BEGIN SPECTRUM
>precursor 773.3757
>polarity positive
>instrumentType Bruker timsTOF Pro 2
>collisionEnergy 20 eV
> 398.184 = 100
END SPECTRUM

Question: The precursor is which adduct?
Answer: [2M+Na]+
Question: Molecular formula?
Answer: C23H25N3O2
Question: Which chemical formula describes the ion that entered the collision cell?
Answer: C46H50N6NaO4+
Question: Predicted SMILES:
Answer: CC(NC(=O)C1CC1c1cnn(C)c1)c1cccc(OCc2ccccc2)c1
